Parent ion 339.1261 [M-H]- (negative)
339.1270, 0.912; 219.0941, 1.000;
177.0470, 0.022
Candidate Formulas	C18H17FN4O2 (-0.5 ppm), C17H24O5S (-3.1 ppm), C11H22FN4O5P (+6.4 ppm), C8H20F4N6O2S (+8.6 ppm); 58 CHNOPSFCl formulas within 10 ppm
Formula	C18H17FN4O2
Smiles	c1cc(F)ccc1-c1[nH]n(C(C)C)c(=O)c1C(=O)Nc1ccccn1
Instrument	Bruker timsTOF Pro 2
Collision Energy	20 eV
Ccs	184.6
